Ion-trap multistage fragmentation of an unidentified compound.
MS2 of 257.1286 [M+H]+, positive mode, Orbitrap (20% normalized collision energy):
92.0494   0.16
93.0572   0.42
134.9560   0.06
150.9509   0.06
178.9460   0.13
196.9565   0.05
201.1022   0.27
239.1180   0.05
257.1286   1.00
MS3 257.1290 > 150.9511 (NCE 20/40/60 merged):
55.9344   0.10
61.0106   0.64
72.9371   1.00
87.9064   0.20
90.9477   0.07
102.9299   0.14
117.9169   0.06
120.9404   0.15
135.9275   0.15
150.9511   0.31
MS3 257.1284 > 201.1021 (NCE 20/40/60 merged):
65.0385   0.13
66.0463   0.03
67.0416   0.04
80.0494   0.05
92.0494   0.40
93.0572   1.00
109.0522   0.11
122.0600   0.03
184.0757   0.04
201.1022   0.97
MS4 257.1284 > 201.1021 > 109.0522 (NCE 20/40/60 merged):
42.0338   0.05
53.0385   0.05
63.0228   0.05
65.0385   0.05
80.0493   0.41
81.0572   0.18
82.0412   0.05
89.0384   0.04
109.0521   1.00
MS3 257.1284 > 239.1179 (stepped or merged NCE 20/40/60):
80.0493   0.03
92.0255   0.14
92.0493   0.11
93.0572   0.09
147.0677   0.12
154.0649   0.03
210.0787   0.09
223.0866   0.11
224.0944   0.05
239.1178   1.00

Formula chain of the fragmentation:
C15H17N2O2+ -(C3H4O)-> C12H13N2O+ -(C6H6N)-> C6H7NO+
C15H17N2O2+ -(H2O)-> C15H15N2O+
FORMULA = C15H16N2O2
SMILES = CCC(=O)Nc1cccc(OCc2cccnc2)c1
